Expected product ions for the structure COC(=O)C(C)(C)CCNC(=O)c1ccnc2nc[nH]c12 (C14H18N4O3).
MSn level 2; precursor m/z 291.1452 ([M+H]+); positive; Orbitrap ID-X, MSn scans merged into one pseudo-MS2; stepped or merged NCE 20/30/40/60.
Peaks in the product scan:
64.018; 0.16 | 73.065; 0.09 | 91.029; 0.14 | 118.040; 0.20 | 129.091; 0.09 | 136.050; 0.50 | 146.035; 0.04 | 163.061; 0.04 | 164.045; 1.00 | 175.061; 0.05 | 259.119; 0.29 | 291.145; 0.13
